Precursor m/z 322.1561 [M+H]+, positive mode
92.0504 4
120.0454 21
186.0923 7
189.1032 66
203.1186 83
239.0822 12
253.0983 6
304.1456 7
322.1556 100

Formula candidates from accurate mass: C19H19N3O2 (+3.4 ppm), C11H20F5N3O2 (+3.9 ppm), C14H20ClN7 (+6.1 ppm), C14H17F2N7 (-7.9 ppm); 33 CHNOPSFCl formulas within 10 ppm
Neutral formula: C19H19N3O2
For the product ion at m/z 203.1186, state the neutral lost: C7H5NO
Annotated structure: Cc1ccc(C(=O)N2CCCCC2c2nc3ccccc3o2)nc1
Instrument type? Bruker timsTOF Pro 2
CE: 20 eV
CCS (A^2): 177.0
